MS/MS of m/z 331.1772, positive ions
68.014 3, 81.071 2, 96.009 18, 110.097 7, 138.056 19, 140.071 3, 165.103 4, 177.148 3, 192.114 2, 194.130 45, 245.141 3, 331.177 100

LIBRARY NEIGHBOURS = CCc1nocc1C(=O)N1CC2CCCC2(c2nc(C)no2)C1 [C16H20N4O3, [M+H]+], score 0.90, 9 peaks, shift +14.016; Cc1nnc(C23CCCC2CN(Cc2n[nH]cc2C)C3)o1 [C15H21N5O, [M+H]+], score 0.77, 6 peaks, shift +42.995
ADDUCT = [M+H]+
FORMULA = C17H22N4O3
SMILES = n1c(C)noc1C12CCCC1CN(C(=O)c1conc1C(C)C)C2
INSTRUMENT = Bruker timsTOF Pro 2
COLLISION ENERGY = 20/40/60 eV combined
CCS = 174.1
